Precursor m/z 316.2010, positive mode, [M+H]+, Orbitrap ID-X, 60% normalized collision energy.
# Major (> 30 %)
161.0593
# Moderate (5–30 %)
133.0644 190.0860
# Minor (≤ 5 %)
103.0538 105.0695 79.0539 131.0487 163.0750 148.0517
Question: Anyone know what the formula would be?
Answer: C18H25N3O2
Question: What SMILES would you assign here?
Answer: COc1ccc(C(=O)N2CC3CCCC3(N)C2)c2c1CNCC2
